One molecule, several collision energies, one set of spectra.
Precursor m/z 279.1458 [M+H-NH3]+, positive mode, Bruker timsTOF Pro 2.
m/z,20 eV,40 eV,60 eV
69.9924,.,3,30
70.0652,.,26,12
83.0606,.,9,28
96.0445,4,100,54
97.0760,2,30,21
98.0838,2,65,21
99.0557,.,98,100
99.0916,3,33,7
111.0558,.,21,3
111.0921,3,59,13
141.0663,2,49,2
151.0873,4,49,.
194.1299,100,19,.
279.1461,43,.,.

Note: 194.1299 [C10H16N3O+] is the top peak at low CE, replaced by 99.0557 [C4H7N2O+] once the energy is high.
1. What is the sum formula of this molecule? C13H21N5O3
2. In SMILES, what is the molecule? Cc1cc(CN2CCN(CCC(=O)NC(N)=O)CC2)on1
